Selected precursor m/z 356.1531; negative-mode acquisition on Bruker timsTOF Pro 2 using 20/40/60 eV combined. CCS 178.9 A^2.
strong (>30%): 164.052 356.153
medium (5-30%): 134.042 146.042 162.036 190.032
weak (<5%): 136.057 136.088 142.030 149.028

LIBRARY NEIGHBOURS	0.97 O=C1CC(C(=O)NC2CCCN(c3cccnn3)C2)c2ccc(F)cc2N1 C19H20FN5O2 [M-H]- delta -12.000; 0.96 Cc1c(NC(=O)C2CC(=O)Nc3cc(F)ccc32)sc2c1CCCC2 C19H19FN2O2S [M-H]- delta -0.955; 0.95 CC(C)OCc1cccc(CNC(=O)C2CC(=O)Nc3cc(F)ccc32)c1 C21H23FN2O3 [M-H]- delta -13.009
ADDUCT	[M-H]-
NEUTRAL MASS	357.1601
FORMULA	C18H20FN5O2
FRAGMENTS	190.032 C10H5FNO2-; 164.052 C9H7FNO-; 162.036 C9H5FNO-; 146.042 C9H5FN-; 134.042 C8H5FN-
SMILES	O=C1CC(C(=O)NCc2nnc3n2CCCCC3)c2ccc(F)cc2N1
